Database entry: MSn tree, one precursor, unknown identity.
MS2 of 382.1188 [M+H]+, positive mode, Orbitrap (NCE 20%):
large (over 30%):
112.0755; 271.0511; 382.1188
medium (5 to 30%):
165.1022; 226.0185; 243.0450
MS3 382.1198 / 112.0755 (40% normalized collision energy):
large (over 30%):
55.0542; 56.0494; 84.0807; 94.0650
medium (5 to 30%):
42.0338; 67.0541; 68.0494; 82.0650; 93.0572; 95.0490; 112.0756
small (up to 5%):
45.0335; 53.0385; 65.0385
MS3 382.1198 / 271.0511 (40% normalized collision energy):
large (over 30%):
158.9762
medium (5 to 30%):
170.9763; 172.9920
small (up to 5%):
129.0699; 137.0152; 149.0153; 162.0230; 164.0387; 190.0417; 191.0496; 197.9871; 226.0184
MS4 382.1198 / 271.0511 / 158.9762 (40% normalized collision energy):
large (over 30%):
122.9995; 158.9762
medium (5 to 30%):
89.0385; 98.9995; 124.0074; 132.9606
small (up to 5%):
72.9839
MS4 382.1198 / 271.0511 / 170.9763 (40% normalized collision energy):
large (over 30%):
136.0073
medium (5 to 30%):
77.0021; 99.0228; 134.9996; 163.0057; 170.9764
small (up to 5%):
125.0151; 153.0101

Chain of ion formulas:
C17H22Cl2N5O+, minus C11H12Cl2N4 gives C6H10NO+
C17H22Cl2N5O+, minus C6H9NO gives C11H13Cl2N4+, minus C4H8N4 gives C7H5Cl2+
C17H22Cl2N5O+, minus C6H9NO gives C11H13Cl2N4+, minus C3H8N4 gives C8H5Cl2+
1. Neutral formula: C17H21Cl2N5O
2. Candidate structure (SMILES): O=C(NCc1cn(CCc2cc(Cl)ccc2Cl)nn1)C1CCNCC1
3. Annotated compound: N-({1-[2-(2,5-dichlorophenyl)ethyl]-1H-1,2,3-triazol-4-yl}methyl)piperidine-4-carboxamide
